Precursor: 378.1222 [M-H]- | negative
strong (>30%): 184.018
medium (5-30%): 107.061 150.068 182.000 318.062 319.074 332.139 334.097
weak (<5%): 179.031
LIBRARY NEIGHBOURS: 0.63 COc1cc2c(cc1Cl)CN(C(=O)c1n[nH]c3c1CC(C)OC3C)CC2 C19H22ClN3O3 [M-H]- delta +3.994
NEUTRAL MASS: 379.1299
FORMULA: C18H22ClN3O4
FRAGMENTS: 334.097 C16H17ClN3O3-; 184.018 C8H7ClNO2-; 182.000 C8H5ClNO2-; 150.068 C7H8N3O-; 107.061 C6H7N2-
SMILES: c1(C(=O)NCc2cc(Cl)c(OC)c(OC)c2)n[nH]c2c1CC(C)OC2C
INSTRUMENT: Bruker timsTOF Pro 2
COLLISION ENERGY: 40 eV
CCS: 205.9
